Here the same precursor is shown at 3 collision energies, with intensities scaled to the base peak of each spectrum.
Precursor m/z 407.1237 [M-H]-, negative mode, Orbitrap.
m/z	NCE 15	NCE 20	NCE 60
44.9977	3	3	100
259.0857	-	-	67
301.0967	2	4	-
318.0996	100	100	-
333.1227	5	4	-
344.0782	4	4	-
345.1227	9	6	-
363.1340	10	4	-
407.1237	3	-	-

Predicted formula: C22H20N2O6
Resolved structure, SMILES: O=c1c2c(cc3n1C(OCCO)c1cc4ccccc4nc1-3)C(O)(CC)C(=O)OC2
